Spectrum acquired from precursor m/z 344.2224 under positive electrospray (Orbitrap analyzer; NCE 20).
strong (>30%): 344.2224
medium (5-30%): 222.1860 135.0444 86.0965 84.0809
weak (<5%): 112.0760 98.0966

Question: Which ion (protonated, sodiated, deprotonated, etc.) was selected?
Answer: [M+H]+
Question: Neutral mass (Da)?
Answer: 343.2147
Question: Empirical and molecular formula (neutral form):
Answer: C21H29NO3
Question: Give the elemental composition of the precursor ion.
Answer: C21H30NO3+
Question: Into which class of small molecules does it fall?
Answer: Organoheterocyclic compounds > Benzodioxoles
Question: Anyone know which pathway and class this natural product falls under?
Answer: Alkaloids; Lysine alkaloids
Question: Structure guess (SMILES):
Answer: O=C(CCCCCCC=Cc1ccc2c(c1)OCO2)N1CCCCC1
Question: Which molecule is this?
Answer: Piperoleine B
Question: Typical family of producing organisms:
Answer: Piperaceae
